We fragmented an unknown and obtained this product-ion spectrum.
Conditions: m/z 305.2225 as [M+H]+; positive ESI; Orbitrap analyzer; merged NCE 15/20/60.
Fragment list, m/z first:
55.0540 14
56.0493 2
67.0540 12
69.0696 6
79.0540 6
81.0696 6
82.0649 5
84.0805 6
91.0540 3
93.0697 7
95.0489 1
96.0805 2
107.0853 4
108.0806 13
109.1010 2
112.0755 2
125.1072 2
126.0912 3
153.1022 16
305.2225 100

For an [M+H]+ ion, the uncharged species has mass 305.2225 - 1.0073 = 304.2152 Da.
Accurate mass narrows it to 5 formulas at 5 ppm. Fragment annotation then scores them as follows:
C18H28N2O2 +0.5 ppm, 100%
C11H28N8S -1.8 ppm, 78%
C15H29FN2O3 -3.3 ppm, 56%
Fragment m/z 153.1022 (C8H13N2O+) is derivable from C18H28N2O2 only; C11H28N8S lacks the atoms for it.
Most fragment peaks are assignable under C18H28N2O2, so it is kept (+0.5 ppm, RDBE 6).
Given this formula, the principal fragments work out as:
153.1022 C8H13N2O+, loss of C10H16O
108.0806 C7H10N+, loss of C11H19NO2
93.0697 C7H9+, loss of C11H20N2O2
84.0805 C5H10N+, loss of C13H19NO2; tetrahydropyridinium (piperidine type)
81.0696 C6H9+, loss of C12H20N2O2
79.0540 C6H7+, loss of C12H22N2O2
69.0696 C5H9+, loss of C13H20N2O2
67.0540 C5H7+, loss of C13H22N2O2
55.0540 C4H7+, loss of C14H22N2O2
Annotated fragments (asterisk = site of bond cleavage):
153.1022 *N1CCC(c2cnco2)CC1
84.0805 *C1CCN(*)CC1
81.0696 *CCCCCC*
Verdict: O=C(CCC1CCCCCC1)N1CCC(c2cnco2)CC1 (formula C18H28N2O2).
